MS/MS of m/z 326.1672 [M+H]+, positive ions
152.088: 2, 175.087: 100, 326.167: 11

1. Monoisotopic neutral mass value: 325.1602
2. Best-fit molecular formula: C16H21F2N3O2
3. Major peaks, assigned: 175.087 C10H11N2O+
4. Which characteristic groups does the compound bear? alcohol; urea; pyridine; piperidine
5. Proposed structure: O=C(Nc1cnc2c(c1)CCCC2)N1CCC(F)(F)C(CO)C1
6. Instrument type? Orbitrap ID-X
7. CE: 30% (normalized)
